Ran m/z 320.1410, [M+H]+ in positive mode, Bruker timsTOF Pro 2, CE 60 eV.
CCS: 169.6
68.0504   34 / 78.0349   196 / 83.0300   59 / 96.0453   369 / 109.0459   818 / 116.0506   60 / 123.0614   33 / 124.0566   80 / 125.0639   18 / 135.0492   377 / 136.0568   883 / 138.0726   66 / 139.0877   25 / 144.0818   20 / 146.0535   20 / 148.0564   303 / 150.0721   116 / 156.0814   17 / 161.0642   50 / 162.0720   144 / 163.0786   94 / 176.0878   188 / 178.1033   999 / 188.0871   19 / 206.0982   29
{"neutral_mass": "319.1332", "formula": "C16H18FN3O3", "smiles": "Cc1cc(F)ccc1N1CCCC(N2C(=O)CN(C)C2=O)C1=O"}
